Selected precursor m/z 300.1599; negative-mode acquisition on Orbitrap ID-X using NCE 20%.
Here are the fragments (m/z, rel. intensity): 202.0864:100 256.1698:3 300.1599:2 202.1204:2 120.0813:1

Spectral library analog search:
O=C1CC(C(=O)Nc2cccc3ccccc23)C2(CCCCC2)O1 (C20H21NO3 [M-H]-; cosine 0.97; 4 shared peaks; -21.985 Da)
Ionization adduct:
[M-H]-
Exact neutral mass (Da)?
301.1678
What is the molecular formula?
C18H23NO3
Main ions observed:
202.0864 C12H12NO2-
Annotated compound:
N-(2,5-dimethylphenyl)-2-oxo-1-oxaspiro[4.5]decane-4-carboxamide
What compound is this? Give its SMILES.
Cc1ccc(C)c(NC(=O)C2CC(=O)OC23CCCCC3)c1
